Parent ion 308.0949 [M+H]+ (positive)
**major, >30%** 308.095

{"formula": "C18H14ClN3", "instrument": "Orbitrap ID-X", "collision_energy": "20% (normalized)"}
